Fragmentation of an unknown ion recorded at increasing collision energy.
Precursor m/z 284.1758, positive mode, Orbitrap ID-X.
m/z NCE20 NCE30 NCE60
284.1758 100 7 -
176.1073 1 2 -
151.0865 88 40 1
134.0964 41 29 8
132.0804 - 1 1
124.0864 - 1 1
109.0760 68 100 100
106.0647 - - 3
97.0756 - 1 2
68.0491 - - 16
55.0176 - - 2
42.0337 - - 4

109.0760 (C6H9N2+) becomes the base peak at high energy, while 284.1758 (C17H22N3O+) holds that role at low energy.
{"adduct": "[M+H]+", "fragments": "151.0865 C8H11N2O+; 134.0964 C9H12N+; 109.0760 C6H9N2+; 68.0491 C4H6N+", "formula": "C17H21N3O", "smiles": "Cc1n[nH]c(C)c1CCC(=O)N1CC(C)c2ccccc21"}
